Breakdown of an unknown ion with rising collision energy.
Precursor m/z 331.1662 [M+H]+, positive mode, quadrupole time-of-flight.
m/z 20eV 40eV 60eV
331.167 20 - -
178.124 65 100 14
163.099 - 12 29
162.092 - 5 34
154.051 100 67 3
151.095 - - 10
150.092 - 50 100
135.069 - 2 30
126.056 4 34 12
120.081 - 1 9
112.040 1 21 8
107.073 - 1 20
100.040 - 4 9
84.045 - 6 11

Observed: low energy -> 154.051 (C7H8NO3+) base peak; high energy -> 150.092 (C9H12NO+) base peak.
{"formula": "C18H22N2O4", "smiles": "COc1ccc(C)c2c1N(C(=O)CCN1C(=O)CCC1=O)CCC2", "name": "1-[3-(8-methoxy-5-methyl-1,2,3,4-tetrahydroquinolin-1-yl)-3-oxopropyl]pyrrolidine-2,5-dione"}
